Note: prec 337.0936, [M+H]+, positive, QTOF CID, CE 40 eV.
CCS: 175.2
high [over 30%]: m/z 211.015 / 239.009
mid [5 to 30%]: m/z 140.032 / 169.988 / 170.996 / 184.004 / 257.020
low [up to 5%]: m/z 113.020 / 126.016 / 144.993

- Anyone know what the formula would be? C15H14F2N4OS
- What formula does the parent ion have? C15H15F2N4OS+
- Functional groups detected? amide; aniline nitrogen; nitrile; benzene ring; thiazole; aryl fluoride
- Molecular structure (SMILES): CCN(CCC#N)C(=O)c1csc(Nc2cc(F)cc(F)c2)n1
